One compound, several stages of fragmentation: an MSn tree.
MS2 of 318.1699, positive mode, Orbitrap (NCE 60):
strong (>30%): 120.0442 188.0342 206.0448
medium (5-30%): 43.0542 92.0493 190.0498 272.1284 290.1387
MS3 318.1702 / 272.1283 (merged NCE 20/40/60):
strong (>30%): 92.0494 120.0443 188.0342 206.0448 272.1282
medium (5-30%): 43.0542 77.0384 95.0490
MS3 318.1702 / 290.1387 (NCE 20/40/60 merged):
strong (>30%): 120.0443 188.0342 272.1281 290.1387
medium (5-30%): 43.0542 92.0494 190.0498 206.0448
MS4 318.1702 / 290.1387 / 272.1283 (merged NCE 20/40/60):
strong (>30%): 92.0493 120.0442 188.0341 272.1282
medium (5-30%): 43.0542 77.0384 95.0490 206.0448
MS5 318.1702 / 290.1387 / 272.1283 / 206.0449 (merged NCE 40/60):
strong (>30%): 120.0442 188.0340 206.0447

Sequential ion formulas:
C18H24NO4+, minus C2H6O gives C16H18NO3+
C18H24NO4+, minus C2H4 gives C16H20NO4+, minus H2O gives C16H18NO3+
Note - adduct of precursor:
[M+H]+
Which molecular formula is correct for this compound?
C18H23NO4
Structure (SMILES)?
CCCCCCn1c(=O)c(C(=O)OCC)c(O)c2ccccc21
